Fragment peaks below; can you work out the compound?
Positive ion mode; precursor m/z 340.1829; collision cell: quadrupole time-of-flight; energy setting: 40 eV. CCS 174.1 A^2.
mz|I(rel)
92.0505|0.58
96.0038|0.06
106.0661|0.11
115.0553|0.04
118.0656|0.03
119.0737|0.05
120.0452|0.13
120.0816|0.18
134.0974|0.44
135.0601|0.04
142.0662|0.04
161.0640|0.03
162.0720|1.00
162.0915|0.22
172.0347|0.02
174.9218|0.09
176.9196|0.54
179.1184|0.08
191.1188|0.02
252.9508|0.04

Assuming [M+H]+, what neutral mass results? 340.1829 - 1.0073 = 339.1756 Da.
Mass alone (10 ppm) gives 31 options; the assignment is C20H22FN3O, error +2.8 ppm, RDBE 11.
The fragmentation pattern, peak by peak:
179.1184 C10H15N2O+, loss of C10H8FN
162.0915 C10H12NO+, loss of C10H11FN2
162.0720 C10H9FN+, loss of C10H14N2O
120.0452 C7H6NO+, loss of C13H17FN2
118.0656 C8H8N+, loss of C12H15FN2O
Fragment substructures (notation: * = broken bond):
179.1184 *NC(=O)C(c1cccnc1)C(C)C
162.0915 *C(=O)C(c1cccnc1)C(C)C
162.0720 *CCc1c[nH]c2cc(F)ccc12
120.0452 *C(=O)C(*)c1cccnc1
The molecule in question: N-[2-(6-fluoro-1H-indol-3-yl)ethyl]-3-methyl-2-(pyridin-3-yl)butanamide (C20H22FN3O), SMILES C(=O)(NCCc1c[nH]c2cc(F)ccc12)C(c1cccnc1)C(C)C.
